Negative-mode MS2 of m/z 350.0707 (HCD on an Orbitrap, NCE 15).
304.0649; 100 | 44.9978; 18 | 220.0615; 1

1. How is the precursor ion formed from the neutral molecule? [M+HCOO]-
2. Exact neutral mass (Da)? 305.0722
3. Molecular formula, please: C15H15NO4S
4. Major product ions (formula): 304.0649 C15H14NO4S-, 44.9978 CHO2-
5. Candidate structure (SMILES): CC(O)(CNC(=O)c1cccs1)c1ccc2c(c1)OCO2
